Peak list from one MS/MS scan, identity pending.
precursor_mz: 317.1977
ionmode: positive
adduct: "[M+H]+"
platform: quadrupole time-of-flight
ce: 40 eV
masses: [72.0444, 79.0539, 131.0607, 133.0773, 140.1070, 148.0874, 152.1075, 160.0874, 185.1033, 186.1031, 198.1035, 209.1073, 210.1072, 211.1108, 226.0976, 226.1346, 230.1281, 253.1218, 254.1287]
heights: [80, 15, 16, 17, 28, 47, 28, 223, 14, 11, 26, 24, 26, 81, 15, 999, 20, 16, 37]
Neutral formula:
C17H24N4O2
Which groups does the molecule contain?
amide; alcohol; nitrile; pyridine; piperidine
Predicted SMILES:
Cc1cc(C)c(C#N)c(N2CCCC(O)(CC(=O)N(C)C)C2)n1
